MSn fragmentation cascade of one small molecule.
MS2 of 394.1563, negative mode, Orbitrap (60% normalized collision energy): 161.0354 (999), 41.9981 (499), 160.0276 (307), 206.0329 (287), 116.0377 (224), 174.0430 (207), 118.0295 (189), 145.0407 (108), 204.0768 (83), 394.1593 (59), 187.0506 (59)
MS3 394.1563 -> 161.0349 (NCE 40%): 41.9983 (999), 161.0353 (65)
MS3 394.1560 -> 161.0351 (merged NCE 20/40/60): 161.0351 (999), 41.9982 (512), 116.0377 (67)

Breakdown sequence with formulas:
C22H21FN3O3- -(C14H16FNO)-> C8H5N2O2-
C22H21FN3O3- -(C14H16FNO)-> C8H5N2O2-
1. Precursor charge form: [M-H]-
2. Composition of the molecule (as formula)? C22H22FN3O3
3. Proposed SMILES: O=C(c1ccc(F)cc1)C1CCN(CCn2c(=O)[nH]c3ccccc3c2=O)CC1
4. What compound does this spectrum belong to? Ketanserin
